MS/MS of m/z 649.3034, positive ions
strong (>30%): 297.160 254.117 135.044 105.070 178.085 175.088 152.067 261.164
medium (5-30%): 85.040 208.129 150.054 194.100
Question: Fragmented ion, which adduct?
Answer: [2M+H]+
Question: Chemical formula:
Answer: C19H20N2O3
Question: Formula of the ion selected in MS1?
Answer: C38H41N4O6+
Question: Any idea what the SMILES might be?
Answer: Cc1ccccc1C1C(=O)NCCN1Cc1ccc(C(=O)O)cc1
Question: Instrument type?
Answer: Bruker timsTOF Pro 2
Question: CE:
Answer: 60 eV
Question: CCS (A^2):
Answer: 244.6
